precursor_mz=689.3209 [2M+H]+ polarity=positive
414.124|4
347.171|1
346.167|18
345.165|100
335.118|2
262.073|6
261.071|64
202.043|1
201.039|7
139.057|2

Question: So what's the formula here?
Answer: C16H25FN2O3S
Question: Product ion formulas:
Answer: 345.165 C16H26FN2O3S+; 261.071 C10H14FN2O3S+
Question: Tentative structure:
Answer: c1(S(C)(=O)=O)ccc(C(C)NC(=O)NC(C)(CC)CC)cc1F
Question: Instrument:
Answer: Bruker timsTOF Pro 2
Question: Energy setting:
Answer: stepped 20/40/60 eV
Question: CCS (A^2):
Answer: 249.2
